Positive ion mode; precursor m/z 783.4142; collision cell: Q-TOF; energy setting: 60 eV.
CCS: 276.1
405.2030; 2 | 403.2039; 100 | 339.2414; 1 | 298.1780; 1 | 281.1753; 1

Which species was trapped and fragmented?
[2M+Na]+
Uncharged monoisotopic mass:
380.2134
Which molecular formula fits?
C20H32N2O3S
Report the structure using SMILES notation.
CC(C)NS(=O)(=O)Cc1ccccc1CNC(=O)CCC1CCCCC1
